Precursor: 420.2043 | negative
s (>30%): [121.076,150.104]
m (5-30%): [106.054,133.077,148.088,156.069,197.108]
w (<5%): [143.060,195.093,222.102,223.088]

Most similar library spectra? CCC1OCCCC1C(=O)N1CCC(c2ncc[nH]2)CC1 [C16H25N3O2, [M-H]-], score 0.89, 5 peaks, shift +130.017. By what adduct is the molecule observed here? [M+HCOO]-. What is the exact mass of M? 375.2059. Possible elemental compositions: C22H25N5O (+0.5 ppm), C18H33NO5S (-4.9 ppm), C16H30ClN5O3 (+6.3 ppm); 43 CHNOPSFCl formulas within 10 ppm. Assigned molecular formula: C22H25N5O. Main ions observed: 222.102 C14H12N3-, 197.108 C13H13N2-, 156.069 C10H8N2-, 150.104 C8H12N3-, 148.088 C8H10N3-, 133.077 C8H9N2-, 121.076 C7H9N2-, 106.054 C6H6N2-. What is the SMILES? C1(c2ccn[nH]2)CCN(C(=O)C2CCn3c(cnc3-c3ccccc3)C2)CC1. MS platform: Bruker timsTOF Pro 2. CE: 60 eV. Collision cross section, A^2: 206.0.
